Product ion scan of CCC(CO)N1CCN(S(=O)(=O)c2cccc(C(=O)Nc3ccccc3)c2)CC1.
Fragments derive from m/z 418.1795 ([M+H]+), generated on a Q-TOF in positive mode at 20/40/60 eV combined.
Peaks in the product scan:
m_z <- c(72.0808, 83.0604, 84.0683, 84.0807, 85.0762, 98.0967, 99.0939, 127.1234, 253.0644, 325.1226, 346.1224, 358.1228, 400.1687, 418.1805)
rel_int <- c(2, 14, 7, 2, 11, 7, 2, 67, 15, 3, 3, 4, 6, 100)
ann <- c("C4H10N+", "C4H7N2+", "C4H8N2+", "C5H10N+", "C4H9N2+", "C6H12N+", "C5H11N2+", "C7H15N2+", "C11H13N2O3S+", "C15H21N2O4S+", "C17H20N3O3S+", "C18H20N3O3S+", "C21H26N3O3S+", "C21H28N3O4S+")
